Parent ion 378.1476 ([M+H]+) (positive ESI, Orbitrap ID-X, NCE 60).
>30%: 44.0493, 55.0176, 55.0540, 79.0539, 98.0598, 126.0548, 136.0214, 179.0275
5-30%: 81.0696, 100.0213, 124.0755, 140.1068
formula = C18H23N3O4S
smiles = COC1CCC2OCCN(C(=O)CCc3nc(-c4cccs4)no3)C2C1
